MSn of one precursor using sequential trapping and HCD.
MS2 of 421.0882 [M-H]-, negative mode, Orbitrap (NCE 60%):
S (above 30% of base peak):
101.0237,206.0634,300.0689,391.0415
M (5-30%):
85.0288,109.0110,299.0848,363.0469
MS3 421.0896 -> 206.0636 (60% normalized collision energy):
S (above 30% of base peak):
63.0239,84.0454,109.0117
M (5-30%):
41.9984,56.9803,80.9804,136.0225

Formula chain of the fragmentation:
C19H21N2O5S2- -(C8H9NO4S)-> C11H12NOS-
Which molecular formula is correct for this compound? C19H22N2O5S2
Record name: 5-CYCLOPROPANECARBONYL-N-(3,4-DIMETHOXYPHENYL)-4H,5H,6H,7H-THIENO[3,2-C]PYRIDINE-2-SULFONAMIDE
Structure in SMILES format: COc1ccc(NS(=O)(=O)c2cc3c(s2)CCN(C(=O)C2CC2)C3)cc1OC
